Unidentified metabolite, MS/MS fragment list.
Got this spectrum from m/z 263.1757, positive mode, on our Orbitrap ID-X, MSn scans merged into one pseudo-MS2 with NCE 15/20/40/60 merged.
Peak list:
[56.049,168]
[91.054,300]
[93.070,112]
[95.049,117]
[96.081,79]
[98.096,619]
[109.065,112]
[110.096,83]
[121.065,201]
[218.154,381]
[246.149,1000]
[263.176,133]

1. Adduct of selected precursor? [M+H]+
2. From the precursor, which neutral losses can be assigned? H3N (ammonia) to 246.149; CH3NO (formamide (or NH3 + CO)) to 218.154
3. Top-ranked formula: C15H22N2O2
4. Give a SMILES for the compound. CC1CCN(C(=O)COc2cccc(CN)c2)CC1
